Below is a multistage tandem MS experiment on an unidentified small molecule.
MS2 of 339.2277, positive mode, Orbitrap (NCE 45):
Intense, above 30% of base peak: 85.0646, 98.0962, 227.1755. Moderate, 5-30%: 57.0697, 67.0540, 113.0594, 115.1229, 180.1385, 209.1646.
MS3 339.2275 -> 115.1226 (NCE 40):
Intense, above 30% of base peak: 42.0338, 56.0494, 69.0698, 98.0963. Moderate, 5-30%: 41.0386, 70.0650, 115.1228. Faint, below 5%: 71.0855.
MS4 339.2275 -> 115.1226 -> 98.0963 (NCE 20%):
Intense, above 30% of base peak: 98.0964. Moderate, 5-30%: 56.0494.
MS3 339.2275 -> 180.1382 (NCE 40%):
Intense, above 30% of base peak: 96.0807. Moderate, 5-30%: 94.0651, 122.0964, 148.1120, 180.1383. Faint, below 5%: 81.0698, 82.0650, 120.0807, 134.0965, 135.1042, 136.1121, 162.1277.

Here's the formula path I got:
C18H31N2O4+ -(C12H16O4)-> C6H15N2+ -(H3N)-> C6H12N+
C18H31N2O4+ -(C7H13NO3)-> C11H18NO+
Note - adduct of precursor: [M+H]+. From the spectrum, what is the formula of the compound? C18H30N2O4. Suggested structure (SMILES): CC1(CNC(=O)C2CCCOC2)CCN(C(=O)C2CCCOC2)C1.
